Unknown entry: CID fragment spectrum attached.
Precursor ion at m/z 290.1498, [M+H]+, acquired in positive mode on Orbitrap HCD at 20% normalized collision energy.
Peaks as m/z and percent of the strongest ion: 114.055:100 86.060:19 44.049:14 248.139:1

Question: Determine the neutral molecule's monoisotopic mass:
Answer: 289.1426
Question: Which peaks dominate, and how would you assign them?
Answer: 114.055 C5H8NO2+; 86.060 C4H8NO+; 44.049 C2H6N+
Question: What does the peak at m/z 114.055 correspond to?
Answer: C5H8NO2+
Question: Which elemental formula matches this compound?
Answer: C15H19N3O3
Question: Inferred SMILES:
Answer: c12ccccc1N(C(=O)CN(C)C(C)=O)C(C)CC(=O)N2
